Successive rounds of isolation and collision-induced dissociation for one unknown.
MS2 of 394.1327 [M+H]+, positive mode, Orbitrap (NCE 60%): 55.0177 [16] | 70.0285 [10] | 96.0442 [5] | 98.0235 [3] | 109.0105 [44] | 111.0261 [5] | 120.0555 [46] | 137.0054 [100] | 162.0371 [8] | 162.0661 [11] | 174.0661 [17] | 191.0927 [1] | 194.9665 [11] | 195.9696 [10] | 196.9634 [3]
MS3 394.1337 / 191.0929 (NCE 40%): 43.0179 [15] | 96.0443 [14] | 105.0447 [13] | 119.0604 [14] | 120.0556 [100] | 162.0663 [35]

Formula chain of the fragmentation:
C20H20N5O2S+, minus C11H9NOS gives C9H11N4O+
Q: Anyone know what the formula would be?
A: C20H19N5O2S
Q: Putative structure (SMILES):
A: O=C(CC(c1ccsc1)n1cccc1)NCCc1nc(-c2ccccn2)no1
